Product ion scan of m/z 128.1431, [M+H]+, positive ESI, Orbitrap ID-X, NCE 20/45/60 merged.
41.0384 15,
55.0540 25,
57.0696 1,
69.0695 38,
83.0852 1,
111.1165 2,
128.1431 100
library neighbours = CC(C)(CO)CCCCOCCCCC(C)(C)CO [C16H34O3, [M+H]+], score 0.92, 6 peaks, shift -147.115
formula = C8H17N
class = Alkaloids and derivatives
name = (S)-2-Propylpiperidine
smiles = C1(CCC)CCCCN1
